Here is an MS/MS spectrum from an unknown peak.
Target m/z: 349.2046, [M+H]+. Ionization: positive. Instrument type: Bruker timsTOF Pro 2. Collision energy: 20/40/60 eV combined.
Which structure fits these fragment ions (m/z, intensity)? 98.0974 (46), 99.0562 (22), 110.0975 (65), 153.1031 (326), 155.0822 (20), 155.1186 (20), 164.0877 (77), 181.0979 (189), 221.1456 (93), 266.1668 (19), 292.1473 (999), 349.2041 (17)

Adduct [M+H]+ -> M = 349.2046 - 1.0073 = 348.1973 Da
Mass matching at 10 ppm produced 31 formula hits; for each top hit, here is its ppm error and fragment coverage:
C20H29ClN2O +1.4 ppm, 80%
C11H25FN10S +1.4 ppm, 74%
C19H29N2O2P +1.9 ppm, 96%
C18H25FN4O2 +3.4 ppm, 99%
C13H26ClFN8 +5.8 ppm, 69%
Anyone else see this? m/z 164.0877 fits C10H11FN+ from C18H25FN4O2 but nothing from C19H29N2O2P.
Scoring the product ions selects C18H25FN4O2 (mass error +3.4 ppm, RDBE 8).
Explaining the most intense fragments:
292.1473 C15H19FN3O2+, loss of C3H7N
221.1456 C13H18FN2+, loss of C5H8N2O2
181.0979 C9H13N2O2+, loss of C9H13FN2
164.0877 C10H11FN+, loss of C8H15N3O2
110.0975 C7H12N+, loss of C11H14FN3O2
98.0974 C6H12N+, loss of C12H14FN3O2
Fragment-to-structure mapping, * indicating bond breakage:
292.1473 *C(=O)NC(=O)C(C)N1CCC(Nc2ccc(F)cc2)CC1
221.1456 *C(C)N1CCC(Nc2ccc(F)cc2)CC1
181.0979 *C(=O)NC(=O)C(C)N1CCC(*)CC1
110.0975 *C1CCN(C(*)C)CC1
Answer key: 3-cyclopropyl-1-(2-{4-[(4-fluorophenyl)amino]piperidin-1-yl}propanoyl)urea (C18H25FN4O2); SMILES CC(C(=O)NC(=O)NC1CC1)N1CCC(Nc2ccc(F)cc2)CC1
